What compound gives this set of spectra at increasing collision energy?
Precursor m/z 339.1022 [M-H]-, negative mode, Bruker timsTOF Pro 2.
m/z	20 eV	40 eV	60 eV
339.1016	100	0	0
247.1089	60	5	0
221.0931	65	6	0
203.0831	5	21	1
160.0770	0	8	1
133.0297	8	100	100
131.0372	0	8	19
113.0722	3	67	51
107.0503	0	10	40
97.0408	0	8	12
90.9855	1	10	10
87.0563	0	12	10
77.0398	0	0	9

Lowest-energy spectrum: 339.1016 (C15H19N2O5S-) on top. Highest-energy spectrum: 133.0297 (C8H5O2-) on top.
{"fragments": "247.1089 C13H15N2O3-, 221.0931 C11H13N2O3-, 203.0831 C11H11N2O2-, 133.0297 C8H5O2-, 113.0722 C5H9N2O-, 107.0503 C7H7O-, 97.0408 C4H5N2O-, 90.9855 C2H3O2S-", "formula": "C15H20N2O5S", "smiles": "C(C(=O)NC(C)C(=O)N1CCS(=O)(=O)CC1)c1ccccc1O"}
